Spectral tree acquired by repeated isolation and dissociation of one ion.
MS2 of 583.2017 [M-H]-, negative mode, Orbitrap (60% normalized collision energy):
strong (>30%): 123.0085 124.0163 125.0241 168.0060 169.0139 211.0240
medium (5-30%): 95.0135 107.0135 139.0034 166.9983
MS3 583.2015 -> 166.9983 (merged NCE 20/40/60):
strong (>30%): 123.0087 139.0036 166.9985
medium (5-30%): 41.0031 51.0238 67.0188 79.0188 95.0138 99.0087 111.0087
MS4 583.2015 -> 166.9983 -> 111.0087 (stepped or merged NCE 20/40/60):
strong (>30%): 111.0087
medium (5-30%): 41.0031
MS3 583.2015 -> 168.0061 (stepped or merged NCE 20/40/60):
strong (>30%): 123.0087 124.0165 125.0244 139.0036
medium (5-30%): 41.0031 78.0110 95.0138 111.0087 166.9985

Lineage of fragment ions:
C27H35O14- -(C20H32O9)-> C7H3O5- -(C2O2)-> C5H3O3-
C27H35O14- -(C20H31O9)-> C7H4O5-
formula: C27H36O14
class: Benzene and substituted derivatives / Benzoic acids and derivatives
smiles: CC(C)(O)C=C1C(=O)C(C)(C)C(=O)C(C)(C)C1(O)OC1OC(COC(=O)c2cc(O)c(O)c(O)c2)C(O)C(O)C1O
